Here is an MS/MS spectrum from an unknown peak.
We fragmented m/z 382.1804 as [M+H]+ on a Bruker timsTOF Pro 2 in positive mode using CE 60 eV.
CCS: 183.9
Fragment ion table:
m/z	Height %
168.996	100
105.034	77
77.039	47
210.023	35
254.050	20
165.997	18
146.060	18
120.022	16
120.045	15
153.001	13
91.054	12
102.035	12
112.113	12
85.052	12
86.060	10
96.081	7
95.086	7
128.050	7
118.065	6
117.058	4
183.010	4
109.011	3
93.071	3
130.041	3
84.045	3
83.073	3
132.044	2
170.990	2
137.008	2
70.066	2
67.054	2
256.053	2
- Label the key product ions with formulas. 168.996 C7H5O3S+, 105.034 C7H5O+, 77.039 C6H5+
- What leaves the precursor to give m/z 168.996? C11H23N3O
- Structurally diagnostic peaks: 105.034 = benzoyl; 77.039 = phenyl
- Suggest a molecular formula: C18H27N3O4S
- Index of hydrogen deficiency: 7
- Which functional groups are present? amide; primary amine; sulfonamide; benzene ring; piperidine; morpholine
- Elucidated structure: CC1(C)CN(S(=O)(=O)c2ccccc2C(=O)N2CCOCC2)CCC1N
